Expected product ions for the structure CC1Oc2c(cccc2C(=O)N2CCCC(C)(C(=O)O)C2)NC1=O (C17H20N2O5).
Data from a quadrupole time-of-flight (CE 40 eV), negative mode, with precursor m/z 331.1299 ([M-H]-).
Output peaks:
106.030	4
108.046	8
118.030	6
134.025	10
134.062	2
144.046	36
147.033	4
160.041	4
162.056	100
177.067	4
191.046	4
218.070	4
231.078	3
232.122	4
233.130	17
243.114	7
259.109	11
259.146	4
272.116	21
287.140	94
